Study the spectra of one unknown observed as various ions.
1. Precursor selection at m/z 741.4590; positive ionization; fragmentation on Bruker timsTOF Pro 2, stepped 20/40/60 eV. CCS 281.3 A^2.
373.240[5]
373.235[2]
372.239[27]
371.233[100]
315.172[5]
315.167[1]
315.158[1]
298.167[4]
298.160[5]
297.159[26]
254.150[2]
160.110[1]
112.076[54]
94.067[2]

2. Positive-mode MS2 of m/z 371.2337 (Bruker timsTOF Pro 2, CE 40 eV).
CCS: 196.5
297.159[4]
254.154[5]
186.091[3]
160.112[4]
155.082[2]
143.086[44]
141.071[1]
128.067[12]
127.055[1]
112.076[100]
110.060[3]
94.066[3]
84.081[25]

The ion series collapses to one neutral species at 370.2259 from 741.4590 as [2M+H]+, 370.2264 from 371.2337 as [M+H]+.
Proposed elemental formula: C22H30N2O3
Peak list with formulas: from the [2M+H]+ precursor, 371.233 C22H31N2O3+; 315.172 C18H23N2O3+; 297.159 C18H21N2O2+; 112.076 C6H10NO+
Candidate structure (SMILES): CC(C)COC(=O)N1CCC(C(=O)N2CC3CCC2c2ccccc23)CC1
